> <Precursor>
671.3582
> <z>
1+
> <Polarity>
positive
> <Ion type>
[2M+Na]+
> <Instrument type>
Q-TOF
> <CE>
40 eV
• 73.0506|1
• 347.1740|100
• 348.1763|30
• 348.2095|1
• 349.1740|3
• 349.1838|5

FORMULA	C20H24N2O2
